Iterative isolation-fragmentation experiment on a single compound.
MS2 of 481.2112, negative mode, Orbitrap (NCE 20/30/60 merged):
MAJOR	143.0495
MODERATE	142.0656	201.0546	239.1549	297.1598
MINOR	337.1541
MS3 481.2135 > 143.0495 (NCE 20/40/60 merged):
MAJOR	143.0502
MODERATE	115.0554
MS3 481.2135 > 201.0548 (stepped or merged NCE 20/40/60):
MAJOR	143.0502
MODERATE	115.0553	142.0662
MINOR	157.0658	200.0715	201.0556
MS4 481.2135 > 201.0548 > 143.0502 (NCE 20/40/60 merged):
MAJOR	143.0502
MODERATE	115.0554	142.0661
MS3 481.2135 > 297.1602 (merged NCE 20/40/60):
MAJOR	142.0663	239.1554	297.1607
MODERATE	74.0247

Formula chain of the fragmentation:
C30H29N2O4- -(C20H22N2O3)-> C10H7O-
C30H29N2O4- -(C12H8O2)-> C18H21N2O2-
Ionization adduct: [M-H]-
Formula: C30H30N2O4
Give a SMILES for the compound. O=C(COc1ccc2ccccc2c1)NC1CCCCC1NC(=O)COc1ccc2ccccc2c1
